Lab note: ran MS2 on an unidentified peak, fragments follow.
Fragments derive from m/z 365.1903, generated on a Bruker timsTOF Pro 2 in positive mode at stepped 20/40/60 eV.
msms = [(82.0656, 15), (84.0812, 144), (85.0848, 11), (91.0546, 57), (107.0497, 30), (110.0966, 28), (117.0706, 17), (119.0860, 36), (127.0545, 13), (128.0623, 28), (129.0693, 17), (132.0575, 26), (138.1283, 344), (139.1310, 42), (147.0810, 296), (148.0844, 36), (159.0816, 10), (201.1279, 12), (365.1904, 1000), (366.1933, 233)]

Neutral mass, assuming [M+H]+: 365.1903 - 1.0073 = 364.1830 Da.
formula_candidates=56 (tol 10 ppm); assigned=C19H28N2O3S; error=+2.6 ppm; rdbe=7
The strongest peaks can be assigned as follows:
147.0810 C10H11O+, loss of C9H18N2O2S
138.1283 C9H16N+, loss of C10H13NO3S
119.0860 C9H11+, loss of C10H18N2O3S
107.0497 C7H7O+, loss of C12H22N2O2S; hydroxybenzyl
91.0546 C7H7+, loss of C12H22N2O3S; benzyl/tropylium
84.0812 C5H10N+, loss of C14H19NO3S; tetrahydropyridinium (piperidine type)
Rough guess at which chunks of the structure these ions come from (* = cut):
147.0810 *CCc1ccc2c(c1)CCO2
138.1283 *C1CCN(CC2CC2)CC1
Verdict: N-[1-(cyclopropylmethyl)piperidin-4-yl]-2-(2,3-dihydro-1-benzofuran-5-yl)ethane-1-sulfonamide, formula C19H28N2O3S, SMILES C1Cc2cc(CCS(=O)(=O)NC3CCN(CC4CC4)CC3)ccc2O1.
